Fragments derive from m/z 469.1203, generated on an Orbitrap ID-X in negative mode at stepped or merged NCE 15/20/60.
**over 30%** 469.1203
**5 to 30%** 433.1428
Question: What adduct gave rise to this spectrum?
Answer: [M+Cl]-
Question: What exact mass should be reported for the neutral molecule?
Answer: 434.1521
Question: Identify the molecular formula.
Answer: C21H24ClFN4O3
Question: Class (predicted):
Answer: Benzenoids > Benzene and substituted derivatives > N-phenylureas
Question: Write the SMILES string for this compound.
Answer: c1cc(Cl)cc(NC(N)=O)c1OCC(=O)N1CCN(Cc2ccc(F)cc2)CC1C
